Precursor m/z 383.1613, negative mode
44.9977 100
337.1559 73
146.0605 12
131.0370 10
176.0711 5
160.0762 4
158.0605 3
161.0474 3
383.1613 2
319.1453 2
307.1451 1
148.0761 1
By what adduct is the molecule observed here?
[M+HCOO]-
Provide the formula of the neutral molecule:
C20H22N2O3
Formula, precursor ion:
C21H23N2O5-
Identify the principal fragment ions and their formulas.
337.1559 C20H21N2O3-, 146.0605 C9H8NO-, 131.0370 C8H5NO-
Suggested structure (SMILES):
CNC(=O)c1cccc(CCNC(=O)c2cccc3c2CCOC3)c1
Instrument:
Orbitrap ID-X
Collision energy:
NCE 15/20/60 merged
